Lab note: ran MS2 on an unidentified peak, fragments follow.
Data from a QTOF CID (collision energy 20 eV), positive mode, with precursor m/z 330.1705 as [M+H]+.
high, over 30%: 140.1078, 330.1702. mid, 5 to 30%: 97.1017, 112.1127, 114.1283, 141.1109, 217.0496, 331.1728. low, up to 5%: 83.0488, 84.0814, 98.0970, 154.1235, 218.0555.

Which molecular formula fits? C19H23NO4. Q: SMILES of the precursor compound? COc1ccc2c(CC(=O)N3CC(C)CC(C)C3)cc(=O)oc2c1.
